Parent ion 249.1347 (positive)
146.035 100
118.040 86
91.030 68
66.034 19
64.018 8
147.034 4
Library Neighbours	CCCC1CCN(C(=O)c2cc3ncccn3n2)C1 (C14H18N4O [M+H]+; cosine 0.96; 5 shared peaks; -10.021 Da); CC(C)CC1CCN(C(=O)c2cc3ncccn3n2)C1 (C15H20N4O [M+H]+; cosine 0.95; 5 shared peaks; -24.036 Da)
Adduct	[M+H]+
Formula	C12H16N4O2
Fragments	146.035 C7H4N3O+, 118.040 C6H4N3+, 66.034 C4H4N+
Groups	amide; alcohol; imidazole; pyrimidine
Name	N-(3-hydroxy-2-methylbutan-2-yl)imidazo[1,2-a]pyrimidine-2-carboxamide
Smiles	CC(O)C(C)(C)NC(=O)c1cn2cccnc2n1
Instrument	Bruker timsTOF Pro 2
Collision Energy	60 eV
Ccs	157.8
